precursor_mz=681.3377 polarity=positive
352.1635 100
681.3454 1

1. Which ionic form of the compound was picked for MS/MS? [2M+Na]+
2. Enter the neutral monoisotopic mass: 329.1739
3. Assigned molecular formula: C18H23N3O3
4. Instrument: Bruker timsTOF Pro 2
5. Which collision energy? 20 eV
6. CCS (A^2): 263.5
